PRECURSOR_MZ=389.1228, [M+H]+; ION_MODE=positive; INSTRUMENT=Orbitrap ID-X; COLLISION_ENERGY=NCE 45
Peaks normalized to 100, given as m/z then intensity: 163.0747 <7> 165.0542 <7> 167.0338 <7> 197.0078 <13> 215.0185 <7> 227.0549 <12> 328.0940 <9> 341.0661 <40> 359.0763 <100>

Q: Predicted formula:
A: C20H20O8
Q: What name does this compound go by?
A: Demethylnobiletin
Q: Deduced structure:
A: COc1ccc(-c2cc(=O)c3c(O)c(OC)c(OC)c(OC)c3o2)cc1OC
